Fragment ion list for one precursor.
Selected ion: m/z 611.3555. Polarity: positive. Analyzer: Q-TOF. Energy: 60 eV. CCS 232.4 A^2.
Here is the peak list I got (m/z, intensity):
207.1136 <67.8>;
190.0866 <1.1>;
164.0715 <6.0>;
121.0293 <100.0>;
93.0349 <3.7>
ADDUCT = [2M+H]+
FORMULA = C16H23N3O3
GROUPS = amide; phenol; urea; benzene ring; piperazine
SMILES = CCC(C)NC(=O)N1CCN(C(=O)c2cccc(O)c2)CC1
